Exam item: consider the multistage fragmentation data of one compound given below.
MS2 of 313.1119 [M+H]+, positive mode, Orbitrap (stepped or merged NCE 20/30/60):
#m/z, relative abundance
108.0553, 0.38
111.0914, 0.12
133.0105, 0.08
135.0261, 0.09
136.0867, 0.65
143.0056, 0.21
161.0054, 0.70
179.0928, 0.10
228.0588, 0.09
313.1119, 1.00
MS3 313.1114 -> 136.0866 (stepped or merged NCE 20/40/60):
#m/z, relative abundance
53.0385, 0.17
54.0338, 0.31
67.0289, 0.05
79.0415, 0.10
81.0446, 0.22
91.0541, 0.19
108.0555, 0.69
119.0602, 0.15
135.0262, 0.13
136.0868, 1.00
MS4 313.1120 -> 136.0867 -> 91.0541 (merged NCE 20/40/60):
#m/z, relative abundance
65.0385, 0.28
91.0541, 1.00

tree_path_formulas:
C16H17N4OS+ -(C9H7NOS)-> C7H10N3+ -(H3N3)-> C7H7+
1. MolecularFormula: C16H16N4OS
2. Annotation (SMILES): CCn1ncc(C=NNC(=O)c2csc3ccccc23)c1C
